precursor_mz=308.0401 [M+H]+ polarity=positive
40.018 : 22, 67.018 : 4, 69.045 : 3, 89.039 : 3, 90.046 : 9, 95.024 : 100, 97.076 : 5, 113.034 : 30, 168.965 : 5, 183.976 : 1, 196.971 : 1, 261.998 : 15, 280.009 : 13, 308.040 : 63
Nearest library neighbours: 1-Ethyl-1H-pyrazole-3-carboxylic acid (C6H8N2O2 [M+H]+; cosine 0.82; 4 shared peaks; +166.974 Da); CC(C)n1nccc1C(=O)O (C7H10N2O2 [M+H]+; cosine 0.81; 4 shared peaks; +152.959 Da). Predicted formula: C13H14BrN3O. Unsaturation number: 8. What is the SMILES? CCn1nccc1C(=O)Nc1ccc(Br)c(C)c1. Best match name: N-(4-bromo-3-methylphenyl)-1-ethyl-1H-pyrazole-5-carboxamide. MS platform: Orbitrap ID-X, MSn scans merged into one pseudo-MS2. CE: NCE 20/30/40/60 merged.
